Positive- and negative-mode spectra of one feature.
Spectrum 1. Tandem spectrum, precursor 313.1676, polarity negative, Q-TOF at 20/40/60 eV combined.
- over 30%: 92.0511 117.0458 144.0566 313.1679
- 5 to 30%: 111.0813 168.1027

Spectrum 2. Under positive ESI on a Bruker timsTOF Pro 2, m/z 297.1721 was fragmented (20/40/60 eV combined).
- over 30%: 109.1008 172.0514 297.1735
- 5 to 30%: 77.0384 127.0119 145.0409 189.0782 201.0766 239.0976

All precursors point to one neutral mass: 314.1749 from 313.1676 as [M-H]-; 314.1754 from 297.1721 as [M+H-H2O]+.
Formula: C17H22N4O2
Fragments: from the [M-H]- precursor, 168.1027 C9H14NO2-; 144.0566 C8H6N3-; 111.0813 C7H11O-; 92.0511 C6H6N-
Smiles: CC1(CNC(=O)c2cnn(-c3ccccc3)n2)CCCCC1O
